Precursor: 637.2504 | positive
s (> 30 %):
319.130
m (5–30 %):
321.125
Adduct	[2M+H]+
Formula	C14H20F2N2O2S
Instrument	Bruker timsTOF Pro 2
Collision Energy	20 eV
Ccs	241.6
